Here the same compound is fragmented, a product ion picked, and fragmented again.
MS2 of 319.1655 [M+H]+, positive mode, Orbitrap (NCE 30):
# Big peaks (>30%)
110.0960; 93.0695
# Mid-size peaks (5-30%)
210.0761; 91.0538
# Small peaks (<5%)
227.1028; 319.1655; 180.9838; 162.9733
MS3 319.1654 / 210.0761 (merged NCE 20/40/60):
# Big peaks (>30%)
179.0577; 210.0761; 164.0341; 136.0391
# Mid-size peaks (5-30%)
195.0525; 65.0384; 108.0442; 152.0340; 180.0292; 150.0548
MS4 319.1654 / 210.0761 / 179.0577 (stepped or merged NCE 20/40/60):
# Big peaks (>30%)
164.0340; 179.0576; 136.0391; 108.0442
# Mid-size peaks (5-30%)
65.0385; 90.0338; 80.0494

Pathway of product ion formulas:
C17H23N2O4+, minus C7H11N gives C10H12NO4+, minus CH3O gives C9H9NO3+
Provide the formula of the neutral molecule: C17H22N2O4
Structure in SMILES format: COc1cc(NC(=O)N2C3C=CCC2CC3)cc(OC)c1OC
